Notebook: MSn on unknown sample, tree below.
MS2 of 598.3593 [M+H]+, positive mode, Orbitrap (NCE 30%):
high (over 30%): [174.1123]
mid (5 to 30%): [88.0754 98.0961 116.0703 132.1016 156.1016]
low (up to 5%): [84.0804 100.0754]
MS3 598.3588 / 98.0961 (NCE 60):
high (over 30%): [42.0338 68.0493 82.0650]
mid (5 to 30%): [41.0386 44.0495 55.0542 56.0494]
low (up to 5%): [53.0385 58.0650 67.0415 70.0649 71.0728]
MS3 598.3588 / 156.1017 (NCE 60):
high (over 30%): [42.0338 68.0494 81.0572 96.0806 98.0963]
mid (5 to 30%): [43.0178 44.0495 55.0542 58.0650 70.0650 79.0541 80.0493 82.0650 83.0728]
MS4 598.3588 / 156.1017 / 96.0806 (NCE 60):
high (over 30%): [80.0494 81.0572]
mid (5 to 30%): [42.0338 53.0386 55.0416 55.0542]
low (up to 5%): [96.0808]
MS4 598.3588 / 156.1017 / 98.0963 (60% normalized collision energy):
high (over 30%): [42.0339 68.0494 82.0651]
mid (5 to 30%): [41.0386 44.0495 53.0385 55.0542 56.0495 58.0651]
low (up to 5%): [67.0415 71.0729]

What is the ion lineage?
C31H52NO10+, minus C25H40O10 gives C6H12N+
C31H52NO10+, minus C23H38O8 gives C8H14NO2+, minus C2H4O2 gives C6H10N+
C31H52NO10+, minus C23H38O8 gives C8H14NO2+, minus C2H2O2 gives C6H12N+
Formula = C31H51NO10
Name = Mycaminosyltylonolide
Smiles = CCC1OC(=O)CC(O)C(C)C(OC2OC(C)C(O)C(N(C)C)C2O)C(CC=O)CC(C)C(=O)C=CC(C)=CC1CO
